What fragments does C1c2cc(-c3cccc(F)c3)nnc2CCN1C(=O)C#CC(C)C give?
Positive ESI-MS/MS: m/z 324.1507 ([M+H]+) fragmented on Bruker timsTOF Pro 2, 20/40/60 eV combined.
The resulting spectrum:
large (30-100%): 324.152 [C19H19FN3O+] 228.094 [C13H11FN3+]
medium (5-30%): 227.086 281.101 309.127 [C18H16FN3O+] 282.105 [C16H13FN3O+] 226.082 213.082 [C13H10FN2+] 252.094 [C15H11FN3+] 266.109 [C16H13FN3+] 280.088 [C16H11FN3O+] 201.083 [C12H10FN2+]
small (0-5%): 214.083 225.082 253.102 133.052 [C8H7NO+]
CCS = 187.8
